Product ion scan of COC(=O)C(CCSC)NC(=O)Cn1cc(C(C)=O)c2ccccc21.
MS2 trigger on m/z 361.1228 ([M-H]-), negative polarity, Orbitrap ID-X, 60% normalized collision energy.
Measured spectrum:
Intense, 30-100% | 158.0598 [C10H8NO-]
Moderate, 5-30% | 41.9979 [CNO-] 46.9955 [CH3S-] 112.0031 [C4H2NO3-] 116.0496 [C8H6N-] 128.0495 [C9H6N-]
Faint, 0-5% | 130.0651 [C9H8N-] 157.0519 170.0598 [C11H8NO-]
